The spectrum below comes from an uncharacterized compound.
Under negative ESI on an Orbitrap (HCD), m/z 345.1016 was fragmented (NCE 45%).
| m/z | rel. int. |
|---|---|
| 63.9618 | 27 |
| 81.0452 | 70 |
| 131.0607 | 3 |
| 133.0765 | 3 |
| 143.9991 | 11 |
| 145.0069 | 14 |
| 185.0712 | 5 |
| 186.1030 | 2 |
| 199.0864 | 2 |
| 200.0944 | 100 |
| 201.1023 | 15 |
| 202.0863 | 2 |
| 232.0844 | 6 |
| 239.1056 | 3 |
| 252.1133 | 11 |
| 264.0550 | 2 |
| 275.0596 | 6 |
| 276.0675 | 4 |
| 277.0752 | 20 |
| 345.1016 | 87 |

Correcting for [M-H]-, the parent compound comes out at 345.1016 + 1.0073 = 346.1089 Da.
Q: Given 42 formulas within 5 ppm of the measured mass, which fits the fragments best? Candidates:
C10H19N8O2PS -0.2 ppm, 96%
C16H18N4O3S -3.1 ppm, 100%
C10H23ClN4O5S +3.2 ppm, 97%
C9H23N4O6PS +3.7 ppm, 98%
C8H20ClFN8O2S -4.0 ppm, 97%
Going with C16H18N4O3S here - most fragments fit it, -3.1 ppm off, RDBE 10.
Formulas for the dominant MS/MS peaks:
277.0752 C12H13N4O2S-, loss of C4H4O
275.0596 C12H11N4O2S-, loss of C4H6O
145.0069 C4H5N2O2S-, loss of C12H12N2O
143.9991 C4H4N2O2S-, loss of C12H13N2O
133.0765 C8H9N2-, loss of C8H8N2O3S
81.0452 C4H5N2-, loss of C12H12N2O3S
63.9618 O2S-, loss of C16H17N4O
Bond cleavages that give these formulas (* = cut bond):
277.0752 *N1CCc2ccc(NS(=O)(=O)c3cnn(C)c3)cc21
275.0596 *N1CCc2ccc(NS(=O)(=O)c3cnn(C)c3)cc21
145.0069 *S(=O)(=O)c1cnn(C)c1
143.9991 *S(=O)(=O)c1cnn(C)c1
The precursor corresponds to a C16H18N4O3S species with structure Cn1cc(S(=O)(=O)Nc2ccc3c(c2)N(C(=O)C2CC2)CC3)cn1.
